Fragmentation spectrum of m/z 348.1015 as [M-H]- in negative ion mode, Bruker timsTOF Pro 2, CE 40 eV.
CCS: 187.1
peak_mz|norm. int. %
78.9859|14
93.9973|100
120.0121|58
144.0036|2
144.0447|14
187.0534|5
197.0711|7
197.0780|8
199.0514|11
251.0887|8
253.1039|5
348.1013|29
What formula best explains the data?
C16H19N3O4S
Substructure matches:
amide; sulfonamide; benzene ring; pyridine; piperidine
Deduced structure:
CS(=O)(=O)NC1CCN(C(=O)c2cc(O)nc3ccccc23)CC1
What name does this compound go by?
N-[1-(2-hydroxyquinoline-4-carbonyl)piperidin-4-yl]methanesulfonamide
